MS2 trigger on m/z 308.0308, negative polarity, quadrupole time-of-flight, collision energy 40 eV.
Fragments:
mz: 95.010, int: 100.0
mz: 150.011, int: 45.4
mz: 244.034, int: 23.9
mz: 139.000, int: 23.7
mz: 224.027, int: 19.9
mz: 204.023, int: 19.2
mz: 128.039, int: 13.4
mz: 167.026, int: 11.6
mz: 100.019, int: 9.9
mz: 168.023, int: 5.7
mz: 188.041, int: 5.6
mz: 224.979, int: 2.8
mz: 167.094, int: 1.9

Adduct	[M-H]-
Neutral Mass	309.0380
Fragments	244.034 C11H9ClF2NO-, 150.011 C8H5ClN-, 95.010 C3H2F3-
Formula	C12H11ClF3NO3
Smiles	Cc1cccc(C(=O)NC(CC(=O)O)C(F)(F)F)c1Cl
